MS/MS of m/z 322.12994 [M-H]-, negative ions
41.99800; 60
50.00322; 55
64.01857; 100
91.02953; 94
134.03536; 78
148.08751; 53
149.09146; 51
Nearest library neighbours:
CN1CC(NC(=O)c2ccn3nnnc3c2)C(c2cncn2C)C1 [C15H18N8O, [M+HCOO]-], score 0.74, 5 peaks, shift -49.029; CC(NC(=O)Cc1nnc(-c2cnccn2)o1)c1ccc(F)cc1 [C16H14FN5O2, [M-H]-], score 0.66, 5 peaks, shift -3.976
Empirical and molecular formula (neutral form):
C17H17N5O2
Label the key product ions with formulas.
64.01857 C4H2N-, 50.00322 C3N-, 41.99800 CNO-
What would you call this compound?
N-[(3,4-DIMETHYLPHENYL)METHYL]-2-[5-(PYRAZIN-2-YL)-1,3,4-OXADIAZOL-2-YL]ACETAMIDE
Tentative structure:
C(C(=O)NCc1ccc(C)c(C)c1)c1nnc(-c2cnccn2)o1
Instrument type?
Orbitrap ID-X
CE:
NCE 60
